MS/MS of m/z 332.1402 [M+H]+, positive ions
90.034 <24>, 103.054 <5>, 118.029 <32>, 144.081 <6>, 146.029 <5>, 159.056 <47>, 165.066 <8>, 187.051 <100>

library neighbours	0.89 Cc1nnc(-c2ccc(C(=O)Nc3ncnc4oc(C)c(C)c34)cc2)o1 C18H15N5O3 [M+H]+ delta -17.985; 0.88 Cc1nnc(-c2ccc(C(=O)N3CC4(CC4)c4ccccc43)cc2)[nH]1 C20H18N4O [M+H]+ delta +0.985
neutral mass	331.1321
formula	C20H17N3O2
smiles	Cc1nnc(-c2cccc(C(=O)N3CC4(CC4)c4ccccc43)c2)o1
instrument	Bruker timsTOF Pro 2
collision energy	40 eV
ccs	183.8
